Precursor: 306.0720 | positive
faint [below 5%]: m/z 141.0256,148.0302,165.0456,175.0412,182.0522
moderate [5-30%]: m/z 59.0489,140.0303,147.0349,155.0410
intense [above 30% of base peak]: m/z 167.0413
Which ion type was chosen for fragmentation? [M+H]+
Deduce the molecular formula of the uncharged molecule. C11H13F2N3O3S
Key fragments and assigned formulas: 167.0413 C8H5F2N2+, 155.0410 C7H5F2N2+, 147.0349 C8H4FN2+, 59.0489 C3H7O+
functional_groups: methoxy; sulfonamide; benzene ring; imidazole; aryl fluoride
Deduced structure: COCCS(=O)(=O)NCc1nc2c(F)c(F)ccc2[nH]1
Which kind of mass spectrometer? Orbitrap ID-X
Collision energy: NCE 60%
